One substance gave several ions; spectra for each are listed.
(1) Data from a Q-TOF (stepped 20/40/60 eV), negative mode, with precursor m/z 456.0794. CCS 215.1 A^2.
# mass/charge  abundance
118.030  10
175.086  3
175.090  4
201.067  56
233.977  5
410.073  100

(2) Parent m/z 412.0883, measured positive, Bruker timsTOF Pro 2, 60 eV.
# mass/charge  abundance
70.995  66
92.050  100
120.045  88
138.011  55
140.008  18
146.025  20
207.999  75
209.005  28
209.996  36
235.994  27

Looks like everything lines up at 411.0812 from 456.0794 as [M+HCOO]-, 411.0810 from 412.0883 as [M+H]+ neutral.
Formula: C21H18ClN3O2S
Fragments: from the [M+H]+ precursor, 235.994 C11H7ClNOS+, 207.999 C10H7ClNS+, 146.025 C8H4NO2+, 120.045 C7H6NO+, 92.050 C6H6N+
Smiles: c1(Cl)ccccc1-c1nc(CC(=O)Nc2cccc(C(=O)NC3CC3)c2)cs1
